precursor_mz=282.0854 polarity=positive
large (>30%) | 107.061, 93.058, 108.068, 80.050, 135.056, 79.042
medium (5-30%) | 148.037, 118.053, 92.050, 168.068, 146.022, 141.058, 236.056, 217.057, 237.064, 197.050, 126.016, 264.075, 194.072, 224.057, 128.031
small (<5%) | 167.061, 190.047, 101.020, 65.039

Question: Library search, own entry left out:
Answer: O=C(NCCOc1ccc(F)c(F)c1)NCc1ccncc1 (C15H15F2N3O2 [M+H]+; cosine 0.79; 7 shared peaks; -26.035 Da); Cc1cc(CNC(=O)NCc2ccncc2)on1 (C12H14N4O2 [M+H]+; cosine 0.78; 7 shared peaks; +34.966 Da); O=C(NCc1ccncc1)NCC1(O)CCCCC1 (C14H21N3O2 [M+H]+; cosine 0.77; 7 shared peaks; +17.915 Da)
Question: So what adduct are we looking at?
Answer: [M+H]+
Question: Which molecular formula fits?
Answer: C13H10F3N3O
Question: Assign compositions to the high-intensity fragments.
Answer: 148.037 C6H5F3N+; 135.056 C7H7N2O+; 118.053 C7H6N2+; 108.068 C6H8N2+; 107.061 C6H7N2+; 93.058 C6H7N+; 80.050 C5H6N+; 79.042 C5H5N+
Question: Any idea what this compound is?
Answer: N-[(pyridin-4-yl)methyl]-5-(trifluoromethyl)pyridine-2-carboxamide
Question: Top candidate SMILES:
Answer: O=C(NCc1ccncc1)c1ccc(C(F)(F)F)cn1
Question: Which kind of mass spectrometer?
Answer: Bruker timsTOF Pro 2
Question: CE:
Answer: 60 eV
Question: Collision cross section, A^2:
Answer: 166.1
